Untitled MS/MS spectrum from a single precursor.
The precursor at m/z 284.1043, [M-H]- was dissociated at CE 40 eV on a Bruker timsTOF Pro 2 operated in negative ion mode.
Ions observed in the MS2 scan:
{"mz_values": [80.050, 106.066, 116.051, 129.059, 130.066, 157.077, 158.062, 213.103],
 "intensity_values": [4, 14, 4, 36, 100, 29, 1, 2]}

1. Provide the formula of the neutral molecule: C15H15N3O3
2. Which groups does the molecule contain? carboxylic acid; amide; benzene ring; pyrazole
3. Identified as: 1-[1-(2-methylphenyl)-1H-pyrazole-4-amido]cyclopropane-1-carboxylic acid
4. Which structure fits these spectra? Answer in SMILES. c1(-n2cc(C(=O)NC3(C(=O)O)CC3)cn2)ccccc1C
